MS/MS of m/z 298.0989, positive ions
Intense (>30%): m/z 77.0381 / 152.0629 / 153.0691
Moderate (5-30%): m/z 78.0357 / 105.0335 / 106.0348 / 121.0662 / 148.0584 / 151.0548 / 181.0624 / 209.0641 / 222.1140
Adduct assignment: [M+Na]+. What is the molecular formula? C14H17N3OS. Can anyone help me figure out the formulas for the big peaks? 77.0381 C6H5+. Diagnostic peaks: 77.0381 = phenyl. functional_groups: thioether, benzene ring. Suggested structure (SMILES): c1ccccc1CCn1c(SCC(=C)C)n[nH]c1=O. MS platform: Bruker timsTOF Pro 2. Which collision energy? 60 eV. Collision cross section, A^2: 169.7.
